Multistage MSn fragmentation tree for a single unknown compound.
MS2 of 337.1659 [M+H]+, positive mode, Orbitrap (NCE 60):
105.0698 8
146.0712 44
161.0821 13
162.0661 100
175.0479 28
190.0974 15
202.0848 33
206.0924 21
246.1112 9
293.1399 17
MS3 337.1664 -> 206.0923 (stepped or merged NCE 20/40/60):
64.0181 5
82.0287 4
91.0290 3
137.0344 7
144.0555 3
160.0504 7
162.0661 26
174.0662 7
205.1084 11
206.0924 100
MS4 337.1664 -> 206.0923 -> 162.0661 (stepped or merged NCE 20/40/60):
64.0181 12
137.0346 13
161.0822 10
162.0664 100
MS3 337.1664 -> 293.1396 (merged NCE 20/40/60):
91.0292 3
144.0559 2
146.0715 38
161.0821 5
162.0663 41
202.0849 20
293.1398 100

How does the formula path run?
C19H21N4O2+ -(C2H4O)-> C17H17N4O+
Suggest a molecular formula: C19H20N4O2
Deduced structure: c1ccc(CCc2nc(-c3ccnc(N4CCOCC4)c3)no2)cc1
Putative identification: 4-{4-[5-(2-PHENYLETHYL)-1,2,4-OXADIAZOL-3-YL]PYRIDIN-2-YL}MORPHOLINE
